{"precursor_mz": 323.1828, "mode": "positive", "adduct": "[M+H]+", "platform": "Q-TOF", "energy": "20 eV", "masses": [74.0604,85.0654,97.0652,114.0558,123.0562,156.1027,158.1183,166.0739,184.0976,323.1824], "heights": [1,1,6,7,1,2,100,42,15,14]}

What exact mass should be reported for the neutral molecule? 322.1753
Which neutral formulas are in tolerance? C14H22N6O3 (+0.6 ppm), C14H30N2O2S2 (+2.0 ppm), C19H24F2O2 (+3.4 ppm), C16H31ClO2S (+6.8 ppm), C14H22F4N4 (-7.9 ppm); 25 CHNOPSFCl formulas within 10 ppm
Based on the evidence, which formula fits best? C14H22N6O3
Peak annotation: 184.0976 C9H14NO3+; 166.0739 C6H8N5O+; 158.1183 C8H16NO2+
Write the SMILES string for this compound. O=C(NCc1nnnn1C1CC1)N1CCOC(C2CCCO2)C1
